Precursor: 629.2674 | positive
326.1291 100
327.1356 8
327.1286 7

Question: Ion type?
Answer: [2M+Na]+
Question: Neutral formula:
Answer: C13H19F2N3O3
Question: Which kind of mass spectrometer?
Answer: Bruker timsTOF Pro 2
Question: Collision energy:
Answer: stepped 20/40/60 eV
Question: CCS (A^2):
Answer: 227.6
